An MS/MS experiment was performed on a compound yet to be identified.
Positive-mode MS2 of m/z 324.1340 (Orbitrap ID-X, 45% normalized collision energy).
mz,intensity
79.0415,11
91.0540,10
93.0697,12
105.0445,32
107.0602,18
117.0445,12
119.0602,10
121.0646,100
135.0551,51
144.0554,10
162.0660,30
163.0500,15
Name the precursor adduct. [M+H]+
exact_mass_neutral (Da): 323.1270
Peak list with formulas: 162.0660 C8H8N3O+; 121.0646 C8H9O+; 117.0445 C7H5N2+
The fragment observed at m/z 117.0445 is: C7H5N2+
Which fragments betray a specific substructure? 91.0540 = benzyl/tropylium
Proposed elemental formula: C18H17N3O3
What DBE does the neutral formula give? 12
Can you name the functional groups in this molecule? amide, methoxy, benzene ring, pyridine
Which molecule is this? 3-(2-METHOXYPHENYL)-N-[3-(PYRIDIN-3-YL)-1,2-OXAZOL-5-YL]PROPANAMIDE
Annotated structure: COc1ccccc1CCC(=O)Nc1cc(-c2cccnc2)no1
